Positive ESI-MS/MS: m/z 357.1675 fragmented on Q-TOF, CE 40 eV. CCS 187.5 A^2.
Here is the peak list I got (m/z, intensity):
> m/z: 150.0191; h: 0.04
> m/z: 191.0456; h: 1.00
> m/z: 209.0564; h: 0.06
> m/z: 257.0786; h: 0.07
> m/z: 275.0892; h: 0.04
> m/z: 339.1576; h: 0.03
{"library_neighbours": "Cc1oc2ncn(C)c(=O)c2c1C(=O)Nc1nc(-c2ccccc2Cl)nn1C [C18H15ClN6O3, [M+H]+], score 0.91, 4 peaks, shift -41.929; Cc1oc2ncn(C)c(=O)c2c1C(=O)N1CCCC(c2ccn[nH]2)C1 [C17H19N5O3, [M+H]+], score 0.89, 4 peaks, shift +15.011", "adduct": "[M+H]+", "neutral_mass": "356.1597", "formula": "C17H20N6O3", "fragments": "275.0892 C11H11N6O3+; 257.0786 C11H9N6O2+; 191.0456 C9H7N2O3+", "smiles": "Cc1oc2ncn(C)c(=O)c2c1C(=O)Nc1ncn(C2CCCCC2)n1"}
